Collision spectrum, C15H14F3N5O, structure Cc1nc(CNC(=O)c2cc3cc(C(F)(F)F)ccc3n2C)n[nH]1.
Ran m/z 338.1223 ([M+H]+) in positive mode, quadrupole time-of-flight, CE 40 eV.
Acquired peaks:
HIGH (over 30%): m/z 157.026 / 226.048 [C11H7F3NO+]
MID (5 to 30%): m/z 96.056 [C4H6N3+] / 198.053 [C10H7F3N+]
